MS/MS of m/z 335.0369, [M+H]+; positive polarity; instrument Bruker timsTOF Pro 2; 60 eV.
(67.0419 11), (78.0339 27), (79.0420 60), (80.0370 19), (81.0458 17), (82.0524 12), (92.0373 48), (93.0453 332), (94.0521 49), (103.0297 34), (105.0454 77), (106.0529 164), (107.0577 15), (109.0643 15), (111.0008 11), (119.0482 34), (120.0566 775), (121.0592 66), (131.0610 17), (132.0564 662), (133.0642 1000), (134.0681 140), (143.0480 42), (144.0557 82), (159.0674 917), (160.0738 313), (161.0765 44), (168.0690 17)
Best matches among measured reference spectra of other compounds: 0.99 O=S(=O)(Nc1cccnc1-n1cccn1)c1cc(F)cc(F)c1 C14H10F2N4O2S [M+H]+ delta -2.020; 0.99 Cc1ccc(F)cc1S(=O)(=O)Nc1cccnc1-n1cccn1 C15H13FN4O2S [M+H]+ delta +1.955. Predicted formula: C14H11ClN4O2S. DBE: 11. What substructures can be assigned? sulfonamide, benzene ring, pyridine, pyrazole, aryl chloride. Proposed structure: O=S(=O)(Nc1cccnc1-n1cccn1)c1ccccc1Cl. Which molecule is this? 2-chloro-N-[2-(1H-pyrazol-1-yl)pyridin-3-yl]benzene-1-sulfonamide.
